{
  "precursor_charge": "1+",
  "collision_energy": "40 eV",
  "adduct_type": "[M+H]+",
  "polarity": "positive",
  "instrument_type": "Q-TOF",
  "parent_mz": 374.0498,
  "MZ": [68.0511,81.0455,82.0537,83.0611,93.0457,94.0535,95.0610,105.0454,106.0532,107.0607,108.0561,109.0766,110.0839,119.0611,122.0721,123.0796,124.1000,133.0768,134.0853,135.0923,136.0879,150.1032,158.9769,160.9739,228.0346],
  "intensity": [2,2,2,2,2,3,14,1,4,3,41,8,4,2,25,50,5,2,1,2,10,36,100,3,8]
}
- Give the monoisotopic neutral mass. 373.0419
- Precursor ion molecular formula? C15H18Cl2N3O2S+
- m/z 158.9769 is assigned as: C7H5Cl2+
- Loss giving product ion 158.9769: C8H13N3O2S
- Formula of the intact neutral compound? C15H17Cl2N3O2S
- Total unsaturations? 8
- What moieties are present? sulfonamide, benzene ring, pyrrolidine, pyrazole, aryl chloride
- Inferred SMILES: Cn1cc(C2CCCN2S(=O)(=O)Cc2c(Cl)cccc2Cl)cn1
